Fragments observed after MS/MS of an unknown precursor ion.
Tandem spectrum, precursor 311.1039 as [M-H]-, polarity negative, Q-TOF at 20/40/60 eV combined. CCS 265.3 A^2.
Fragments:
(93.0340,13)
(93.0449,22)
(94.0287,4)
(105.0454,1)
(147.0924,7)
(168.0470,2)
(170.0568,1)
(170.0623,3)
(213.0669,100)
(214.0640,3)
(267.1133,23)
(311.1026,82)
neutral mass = 312.1110
precursor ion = C17H15N2O4-
fragments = 267.1133 C16H15N2O2-; 213.0669 C12H9N2O2-; 94.0287 C5H4NO-; 93.0340 C6H5O-
formula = C17H16N2O4
groups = carboxylic acid, amide, benzene ring, pyridine, pyrrolidine
smiles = O=C(O)C1CCN(C(=O)c2ccccc2Oc2cccnc2)C1
